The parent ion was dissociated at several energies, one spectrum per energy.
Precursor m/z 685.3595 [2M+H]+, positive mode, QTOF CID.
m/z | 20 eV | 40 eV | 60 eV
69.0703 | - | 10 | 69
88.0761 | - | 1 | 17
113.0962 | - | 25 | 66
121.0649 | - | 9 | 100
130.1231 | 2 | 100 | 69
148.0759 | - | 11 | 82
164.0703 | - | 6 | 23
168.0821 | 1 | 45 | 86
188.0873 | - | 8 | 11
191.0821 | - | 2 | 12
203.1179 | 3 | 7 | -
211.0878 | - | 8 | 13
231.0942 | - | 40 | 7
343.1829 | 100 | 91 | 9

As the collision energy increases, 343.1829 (C17H25F2N2O3+) gives way to 121.0649 (C8H9O+) as the dominant ion.
Identify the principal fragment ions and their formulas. 343.1829 C17H25F2N2O3+, 231.0942 C10H13F2N2O2+, 211.0878 C10H12FN2O2+, 191.0821 C10H11N2O2+, 168.0821 C9H11FNO+, 164.0703 C9H10NO2+, 148.0759 C9H10NO+, 130.1231 C7H16NO+
Which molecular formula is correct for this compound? C17H24F2N2O3
Connectivity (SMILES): CC1CC(NC(=O)NCCc2ccccc2OC(F)F)CC(C)O1
